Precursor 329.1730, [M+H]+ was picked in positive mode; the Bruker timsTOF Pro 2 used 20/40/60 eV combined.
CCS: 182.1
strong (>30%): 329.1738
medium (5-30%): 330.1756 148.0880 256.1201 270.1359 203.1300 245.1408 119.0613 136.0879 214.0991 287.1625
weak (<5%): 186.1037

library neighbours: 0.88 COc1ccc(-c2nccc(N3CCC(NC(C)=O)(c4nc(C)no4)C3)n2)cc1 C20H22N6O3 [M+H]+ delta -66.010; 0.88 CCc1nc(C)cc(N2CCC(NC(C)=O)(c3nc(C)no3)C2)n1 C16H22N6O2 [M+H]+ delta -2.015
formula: C16H20N6O2
precursor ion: C16H21N6O2+
fragments: 270.1359 C14H16N5O+, 256.1201 C13H14N5O+, 245.1408 C13H17N4O+, 214.0991 C12H12N3O+, 203.1300 C11H15N4+, 148.0880 C8H10N3+, 136.0879 C7H10N3+, 119.0613 C7H7N2+
smiles: CC(=O)NC1(c2nc(C)no2)CCN(c2ccnc(C3CC3)n2)C1
name: N-[1-(2-cyclopropylpyrimidin-4-yl)-3-(3-methyl-1,2,4-oxadiazol-5-yl)pyrrolidin-3-yl]acetamide
